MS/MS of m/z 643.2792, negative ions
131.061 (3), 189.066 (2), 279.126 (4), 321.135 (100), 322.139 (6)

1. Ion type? [2M-H]-
2. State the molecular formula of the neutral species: C18H18N4O2
3. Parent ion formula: C36H35N8O4-
4. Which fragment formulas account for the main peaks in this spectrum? 321.135 C18H17N4O2-, 279.126 C16H15N4O-
5. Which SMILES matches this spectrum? CC(=O)Nc1ccc(C(=O)NCCc2nc3ccccc3[nH]2)cc1
6. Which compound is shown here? N-[2-(1H-1,3-benzodiazol-2-yl)ethyl]-4-acetamidobenzamide
7. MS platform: Bruker timsTOF Pro 2
8. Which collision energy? 40 eV
9. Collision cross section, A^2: 251.0
